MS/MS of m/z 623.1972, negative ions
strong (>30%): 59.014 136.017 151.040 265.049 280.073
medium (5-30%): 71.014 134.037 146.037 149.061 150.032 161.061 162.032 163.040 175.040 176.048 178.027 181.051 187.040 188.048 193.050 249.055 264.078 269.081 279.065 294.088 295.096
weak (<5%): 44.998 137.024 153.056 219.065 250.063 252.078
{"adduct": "[M+HCOO]-", "neutral_mass": "578.1999", "formula": "C28H34O13", "diagnostic_ions": "59.014 = acetate or sugar cross-ring ion", "rdbe": "12", "class": "Lignan glycosides", "np_class": "Shikimates and Phenylpropanoids / Lignans", "name": "8-Hydroxypinoresinol-acetat", "smiles": "COc1cc(C2OCC3(OC(C)=O)C(c4ccc(OC5OC(CO)C(O)C(O)C5O)c(OC)c4)OCC23)ccc1O", "main_family": "Oleaceae", "instrument": "Orbitrap ID-X", "collision_energy": "NCE 60"}
